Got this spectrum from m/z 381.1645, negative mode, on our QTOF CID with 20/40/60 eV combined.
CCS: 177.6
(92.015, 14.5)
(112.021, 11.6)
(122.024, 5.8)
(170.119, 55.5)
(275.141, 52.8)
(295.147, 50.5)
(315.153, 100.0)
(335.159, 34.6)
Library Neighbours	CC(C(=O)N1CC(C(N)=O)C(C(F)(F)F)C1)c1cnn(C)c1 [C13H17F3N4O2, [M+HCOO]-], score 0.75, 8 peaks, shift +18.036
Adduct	[M+HCOO]-
Formula	C15H23F3N2O3
Precursor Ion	C16H24F3N2O5-
Smiles	CC(C)(C(=O)N1CC(C(N)=O)C(C(F)(F)F)C1)C1CCOCC1
